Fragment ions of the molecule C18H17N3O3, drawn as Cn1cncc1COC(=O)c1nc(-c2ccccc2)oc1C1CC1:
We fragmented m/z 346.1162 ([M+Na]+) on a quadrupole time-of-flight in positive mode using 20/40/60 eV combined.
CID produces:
# S, >30%
95.061
# M, 5-30%
178.098	197.087	302.126
# W, <5%
117.044	196.104	261.104	302.120
